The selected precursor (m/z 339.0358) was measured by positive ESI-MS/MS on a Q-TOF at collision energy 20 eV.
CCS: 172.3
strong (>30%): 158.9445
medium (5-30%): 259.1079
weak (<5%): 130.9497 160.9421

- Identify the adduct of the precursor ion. [M+H]+
- Calculate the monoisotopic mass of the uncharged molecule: 338.0266
- Which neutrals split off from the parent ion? BrH (hydrogen bromide) to 259.1079
- Molecular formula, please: C14H15BrN2O3
- Calc. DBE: 8
- Key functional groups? amide, tertiary amine, piperazine, furan, aryl bromide
- Putative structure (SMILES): C1CN(C(=O)c2ccoc2)CCN1Cc1ccc(Br)o1
